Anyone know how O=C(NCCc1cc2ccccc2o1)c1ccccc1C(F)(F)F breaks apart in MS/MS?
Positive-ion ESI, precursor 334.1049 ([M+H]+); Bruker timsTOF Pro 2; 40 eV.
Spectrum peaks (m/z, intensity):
strong (>30%): 117.0706 130.0296 145.0656
medium (5-30%): 115.0550 127.0550 150.0357 170.0418 173.0217 [C8H4F3O+]
Ion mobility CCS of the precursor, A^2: 168.6
